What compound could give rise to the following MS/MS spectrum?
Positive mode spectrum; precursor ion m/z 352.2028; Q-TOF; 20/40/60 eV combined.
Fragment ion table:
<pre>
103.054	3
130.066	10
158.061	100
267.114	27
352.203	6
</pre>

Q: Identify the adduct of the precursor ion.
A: [M+H]+
Q: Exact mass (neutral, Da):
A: 351.1947
Q: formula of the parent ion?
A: C21H26N3O2+
Q: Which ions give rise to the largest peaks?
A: 267.114 C16H15N2O2+, 158.061 C10H8NO+, 130.066 C9H8N+
Q: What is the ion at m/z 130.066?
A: C9H8N+
Q: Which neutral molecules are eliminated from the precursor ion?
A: C5H11N (piperidine) to 267.114
Q: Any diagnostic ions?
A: 130.066 = indolylmethyl (quinolinium)
Q: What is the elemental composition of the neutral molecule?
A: C21H25N3O2
Q: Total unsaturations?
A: 11
Q: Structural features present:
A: amide; tertiary amine; benzene ring; indole; piperidine; furan
Q: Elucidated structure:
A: Cn1cc(C(=O)NCC(c2ccco2)N2CCCCC2)c2ccccc21
